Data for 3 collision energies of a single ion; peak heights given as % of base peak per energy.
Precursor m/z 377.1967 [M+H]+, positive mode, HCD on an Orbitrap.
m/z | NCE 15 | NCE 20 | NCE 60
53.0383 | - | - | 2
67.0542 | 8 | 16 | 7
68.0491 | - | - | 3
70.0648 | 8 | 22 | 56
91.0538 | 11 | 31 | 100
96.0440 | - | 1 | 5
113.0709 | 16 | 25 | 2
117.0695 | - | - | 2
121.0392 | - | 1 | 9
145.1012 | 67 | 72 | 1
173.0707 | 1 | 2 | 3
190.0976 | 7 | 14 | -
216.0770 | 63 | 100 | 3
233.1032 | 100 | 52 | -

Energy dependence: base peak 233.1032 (C11H13N4O2+) at low CE -> 91.0538 (C7H7+) at high CE.
1. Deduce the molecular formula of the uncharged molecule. C22H24N4O2
2. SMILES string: N#Cc1ccc(OC2CCN(C(=O)NC(c3ccccc3)C3CCC3)C2)nc1
